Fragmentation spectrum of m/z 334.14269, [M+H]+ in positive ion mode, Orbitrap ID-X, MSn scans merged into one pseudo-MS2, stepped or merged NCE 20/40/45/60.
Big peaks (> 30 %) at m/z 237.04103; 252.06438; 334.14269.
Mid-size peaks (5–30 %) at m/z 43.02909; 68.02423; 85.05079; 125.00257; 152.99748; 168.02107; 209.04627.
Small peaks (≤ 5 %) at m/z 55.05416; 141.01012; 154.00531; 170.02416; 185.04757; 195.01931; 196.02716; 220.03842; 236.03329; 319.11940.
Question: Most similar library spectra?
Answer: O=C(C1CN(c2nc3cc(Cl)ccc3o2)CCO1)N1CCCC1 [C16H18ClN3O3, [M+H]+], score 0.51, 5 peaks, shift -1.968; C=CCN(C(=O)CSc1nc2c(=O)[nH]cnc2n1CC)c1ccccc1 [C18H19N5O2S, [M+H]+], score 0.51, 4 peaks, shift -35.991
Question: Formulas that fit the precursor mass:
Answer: C16H20ClN5O (-0.7 ppm), C14H24FN3OS2 (+2.8 ppm), C13H26ClF2NO2S (+4.0 ppm), C19H18F3NO (+4.1 ppm), C13H21ClFN5O2 (-4.1 ppm); 28 CHNOPSFCl formulas within 5 ppm
Question: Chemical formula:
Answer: C16H20ClN5O
Question: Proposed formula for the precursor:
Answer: C16H21ClN5O+
Question: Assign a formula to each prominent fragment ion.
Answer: 252.06438 C10H11ClN5O+, 237.04103 C9H8ClN5O+, 220.03842 C9H7ClN5+, 209.04627 C11H5N4O+, 141.01012 C7H6ClO+
Question: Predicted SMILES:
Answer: COc1ccc(Cl)cc1-c1nc(N)nc(NC2CCCCC2)n1
